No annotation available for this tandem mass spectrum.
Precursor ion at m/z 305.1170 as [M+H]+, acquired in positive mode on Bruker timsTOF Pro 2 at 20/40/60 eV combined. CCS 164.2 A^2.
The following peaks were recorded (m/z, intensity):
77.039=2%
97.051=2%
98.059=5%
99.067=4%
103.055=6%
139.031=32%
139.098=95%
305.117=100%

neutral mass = 304.1091
precursor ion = C15H18ClN4O+
fragments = 139.098 C6H11N4+, 139.031 C8H8Cl+, 103.055 C8H7+, 99.067 C3H7N4+
diagnostic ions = 77.039 = phenyl
formula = C15H17ClN4O
rdbe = 9
groups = amide, benzene ring, aryl chloride
smiles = Cc1cccc(CC(=O)Nc2nnc(C)n2C2CC2)c1Cl
